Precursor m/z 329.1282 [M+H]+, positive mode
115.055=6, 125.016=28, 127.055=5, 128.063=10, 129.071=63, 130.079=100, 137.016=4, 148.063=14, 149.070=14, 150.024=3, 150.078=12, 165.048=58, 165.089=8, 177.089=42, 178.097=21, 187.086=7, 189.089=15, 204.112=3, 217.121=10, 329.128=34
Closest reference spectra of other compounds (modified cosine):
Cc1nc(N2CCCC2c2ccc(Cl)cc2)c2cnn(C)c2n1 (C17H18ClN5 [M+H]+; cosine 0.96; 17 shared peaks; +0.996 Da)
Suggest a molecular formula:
C16H17ClN6
Double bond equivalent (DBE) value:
11
What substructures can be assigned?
benzene ring, pyrrolidine, pyrazole, pyrimidine, aryl chloride
Compound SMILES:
c12nc(N)nc(N3CCCC3c3ccc(Cl)cc3)c1cnn2C
MS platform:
Bruker timsTOF Pro 2
Energy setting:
40 eV
CCS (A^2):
177.9
